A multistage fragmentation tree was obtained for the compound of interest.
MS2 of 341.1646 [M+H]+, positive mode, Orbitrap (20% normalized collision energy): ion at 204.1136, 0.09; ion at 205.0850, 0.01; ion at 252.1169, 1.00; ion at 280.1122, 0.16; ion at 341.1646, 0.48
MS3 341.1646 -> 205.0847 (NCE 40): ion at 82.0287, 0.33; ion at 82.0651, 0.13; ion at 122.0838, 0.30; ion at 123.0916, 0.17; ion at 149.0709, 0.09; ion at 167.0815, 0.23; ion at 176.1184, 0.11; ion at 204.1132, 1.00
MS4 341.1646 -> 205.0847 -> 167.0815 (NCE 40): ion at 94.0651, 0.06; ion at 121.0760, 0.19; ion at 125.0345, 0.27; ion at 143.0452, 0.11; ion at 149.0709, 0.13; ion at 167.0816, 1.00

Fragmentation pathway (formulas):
C15H25N4O3S+ -(C5H14NOS)-> C10H11N3O2+ -(C2N)-> C8H11N2O2+
Which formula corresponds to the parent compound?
C15H24N4O3S
Top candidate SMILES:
C(=O)(NC(CCSC)C(=O)N(C)OC)c1cnc2n1CCCC2
